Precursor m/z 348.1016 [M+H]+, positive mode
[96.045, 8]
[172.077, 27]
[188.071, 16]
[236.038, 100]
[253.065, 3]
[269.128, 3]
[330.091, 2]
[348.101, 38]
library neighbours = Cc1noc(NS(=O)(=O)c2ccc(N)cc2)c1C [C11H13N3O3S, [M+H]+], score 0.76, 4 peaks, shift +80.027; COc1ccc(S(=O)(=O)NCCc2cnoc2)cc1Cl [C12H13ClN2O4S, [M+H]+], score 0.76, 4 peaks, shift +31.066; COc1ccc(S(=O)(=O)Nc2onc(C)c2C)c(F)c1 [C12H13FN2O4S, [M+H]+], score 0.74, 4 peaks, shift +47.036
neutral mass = 347.0940
formula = C16H17N3O4S
precursor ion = C16H18N3O4S+
fragments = 236.038 C11H10NO3S+; 172.077 C11H10NO+; 96.045 C5H6NO+
smiles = Cc1cnc(CNS(=O)(=O)c2cc3c4c(c2)CC(=O)N4CCC3)o1
name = N-[(5-methyl-1,3-oxazol-2-yl)methyl]-2-oxo-1-azatricyclo[6.3.1.0,4,12]dodeca-4(12),5,7-triene-6-sulfonamide
instrument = Bruker timsTOF Pro 2
collision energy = 20 eV
ccs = 185.4
